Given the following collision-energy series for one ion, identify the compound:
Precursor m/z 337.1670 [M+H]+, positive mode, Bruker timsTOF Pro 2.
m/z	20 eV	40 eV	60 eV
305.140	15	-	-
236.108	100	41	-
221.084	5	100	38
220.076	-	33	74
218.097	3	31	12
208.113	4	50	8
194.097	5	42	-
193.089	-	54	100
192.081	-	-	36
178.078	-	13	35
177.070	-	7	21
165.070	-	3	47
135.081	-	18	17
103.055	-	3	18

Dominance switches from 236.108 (C16H14NO+) to 193.089 (C14H11N+) across the collision energy range.
1. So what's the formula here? C19H20N4O2
2. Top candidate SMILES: n1(Cc2cccc(NC(=O)C(C)(OC)c3ccccc3)c2)cncn1
